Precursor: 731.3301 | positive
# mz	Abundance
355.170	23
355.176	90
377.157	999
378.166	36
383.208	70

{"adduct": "[2M+Na]+", "neutral_mass": "354.1692", "formula": "C19H22N4O3", "groups": "amide; benzene ring; indole; morpholine", "smiles": "CCn1cc(C(=O)N2CC(C)OC(c3nnc(C)o3)C2)c2ccccc21", "name": "1-ethyl-3-[(2R,6R)-2-methyl-6-(5-methyl-1,3,4-oxadiazol-2-yl)morpholine-4-carbonyl]-1H-indole", "instrument": "Bruker timsTOF Pro 2", "collision_energy": "20 eV", "ccs": "265.8"}
